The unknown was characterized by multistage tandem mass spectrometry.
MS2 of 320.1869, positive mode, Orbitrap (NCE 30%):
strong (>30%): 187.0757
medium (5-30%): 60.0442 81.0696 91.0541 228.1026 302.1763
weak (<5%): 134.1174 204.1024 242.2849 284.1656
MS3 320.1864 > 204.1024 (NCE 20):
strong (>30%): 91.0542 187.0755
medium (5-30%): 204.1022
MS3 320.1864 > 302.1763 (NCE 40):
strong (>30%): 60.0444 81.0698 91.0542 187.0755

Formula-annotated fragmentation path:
C18H26NO4+ -(C6H12O2)-> C12H14NO2+
C18H26NO4+ -(H2O)-> C18H24NO3+
Question: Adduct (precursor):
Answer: [M+H-H2O]+
Question: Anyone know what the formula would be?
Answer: C18H27NO5
Question: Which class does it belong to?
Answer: Benzene and substituted derivatives
Question: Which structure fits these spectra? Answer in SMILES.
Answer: CC(C)(O)CC(CO)NC(=O)CC(O)CC(=O)Cc1ccccc1
